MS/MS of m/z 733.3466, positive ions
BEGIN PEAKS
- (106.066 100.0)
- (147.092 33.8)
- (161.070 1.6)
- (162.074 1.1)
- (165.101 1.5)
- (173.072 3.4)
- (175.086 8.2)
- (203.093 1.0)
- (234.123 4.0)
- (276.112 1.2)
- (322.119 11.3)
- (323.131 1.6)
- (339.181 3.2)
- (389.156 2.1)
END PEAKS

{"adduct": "[2M+H]+", "formula": "C20H22N4O3", "fragments": "322.119 C18H16N3O3+, 234.123 C12H16N3O2+, 175.086 C10H11N2O+, 147.092 C9H11N2+, 106.066 C7H8N+", "smiles": "c1cccc2c1NC(=O)CN(CC(=O)Nc1cccc(C(=O)N(C)C)c1)C2", "instrument": "Bruker timsTOF Pro 2", "collision_energy": "60 eV", "ccs": "263.4"}
